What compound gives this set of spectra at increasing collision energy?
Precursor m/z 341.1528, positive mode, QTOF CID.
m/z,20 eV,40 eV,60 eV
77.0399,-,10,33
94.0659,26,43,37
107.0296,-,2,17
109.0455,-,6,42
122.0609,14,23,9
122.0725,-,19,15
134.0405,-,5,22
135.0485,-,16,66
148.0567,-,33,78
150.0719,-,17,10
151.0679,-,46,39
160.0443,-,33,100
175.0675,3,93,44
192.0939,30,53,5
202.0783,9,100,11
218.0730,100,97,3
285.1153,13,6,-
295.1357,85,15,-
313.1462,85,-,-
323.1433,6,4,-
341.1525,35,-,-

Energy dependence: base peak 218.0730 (C11H9FN3O+) at low CE -> 160.0443 (C9H5FN2+) at high CE.
1. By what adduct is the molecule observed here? [M+H]+
2. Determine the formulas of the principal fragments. 218.0730 C11H9FN3O+; 202.0783 C11H9FN3+; 192.0939 C10H11FN3+; 175.0675 C10H8FN2+; 160.0443 C9H5FN2+; 109.0455 C7H6F+; 107.0296 C7H4F+
3. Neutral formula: C17H17FN6O
4. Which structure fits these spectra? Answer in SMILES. Cc1cc(F)ccc1-n1ccc(NC(=O)C2CCc3[nH]nnc3C2)n1
